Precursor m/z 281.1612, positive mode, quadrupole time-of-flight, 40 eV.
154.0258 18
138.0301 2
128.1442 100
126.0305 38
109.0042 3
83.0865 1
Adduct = [M+H]+
Neutral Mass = 280.1535
Formula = C13H20N4O3
Smiles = CC(C)C1CCN(C(=O)c2[nH]c(=O)[nH]c(=O)c2N)CC1
